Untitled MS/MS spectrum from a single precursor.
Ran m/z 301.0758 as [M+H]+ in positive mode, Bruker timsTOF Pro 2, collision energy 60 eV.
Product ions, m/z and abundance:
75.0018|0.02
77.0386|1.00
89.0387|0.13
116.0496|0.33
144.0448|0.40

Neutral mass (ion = [M+H]+): 301.0758 - 1.0073 = 300.0685 Da.
formula_candidates=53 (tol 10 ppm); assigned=C14H12N4O2S; error=+1.4 ppm; rdbe=11
So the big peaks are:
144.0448 C9H6NO+, loss of C5H7N3OS
116.0496 C8H6N+, loss of C6H7N3O2S
77.0386 C6H5+, loss of C8H8N4O2S; phenyl
In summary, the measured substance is Cc1nnc(NC(=O)c2c(-c3ccccc3)noc2C)s1, of composition C14H12N4O2S.
